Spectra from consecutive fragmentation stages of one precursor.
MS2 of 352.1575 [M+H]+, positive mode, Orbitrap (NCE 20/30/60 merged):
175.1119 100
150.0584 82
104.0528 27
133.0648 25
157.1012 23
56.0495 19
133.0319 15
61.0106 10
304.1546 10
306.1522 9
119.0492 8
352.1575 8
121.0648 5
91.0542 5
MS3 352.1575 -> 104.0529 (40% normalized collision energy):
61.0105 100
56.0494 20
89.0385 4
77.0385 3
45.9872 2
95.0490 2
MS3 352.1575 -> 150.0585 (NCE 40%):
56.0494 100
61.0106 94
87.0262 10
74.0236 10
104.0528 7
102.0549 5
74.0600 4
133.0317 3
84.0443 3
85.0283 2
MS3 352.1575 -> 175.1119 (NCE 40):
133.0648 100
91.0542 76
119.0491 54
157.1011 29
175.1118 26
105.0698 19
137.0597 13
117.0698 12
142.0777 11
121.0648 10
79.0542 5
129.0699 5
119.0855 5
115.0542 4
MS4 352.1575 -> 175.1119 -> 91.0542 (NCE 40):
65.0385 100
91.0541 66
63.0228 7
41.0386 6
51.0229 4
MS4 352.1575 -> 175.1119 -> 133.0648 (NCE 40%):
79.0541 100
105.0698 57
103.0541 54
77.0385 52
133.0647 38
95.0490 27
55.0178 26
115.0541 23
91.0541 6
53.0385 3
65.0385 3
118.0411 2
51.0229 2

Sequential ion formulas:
C18H26NO4S+ -(C14H16O4)-> C4H10NS+
C18H26NO4S+ -(C13H14O2)-> C5H12NO2S+
C18H26NO4S+ -(C6H11NO3S)-> C12H15O+ -(C5H8O)-> C7H7+
C18H26NO4S+ -(C6H11NO3S)-> C12H15O+ -(C3H6)-> C9H9O+
{"formula": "C18H25NO4S", "class": "Organic acids and derivatives > Carboxylic acids and derivatives", "smiles": "CSCCC(NC(=O)Cc1ccc2c(c1)CCC(C)(C)O2)C(=O)O"}
